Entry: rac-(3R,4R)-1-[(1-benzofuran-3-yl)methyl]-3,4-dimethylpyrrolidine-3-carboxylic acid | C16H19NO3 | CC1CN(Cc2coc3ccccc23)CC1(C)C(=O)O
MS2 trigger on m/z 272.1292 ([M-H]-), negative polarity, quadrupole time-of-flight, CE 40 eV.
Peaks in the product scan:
(117.0346;1.00) [C8H5O-]
(157.0539;0.04) [C10H7NO-]
(158.0608;0.08) [C10H8NO-]
(272.1283;0.11) [C16H18NO3-]
CCS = 170.0
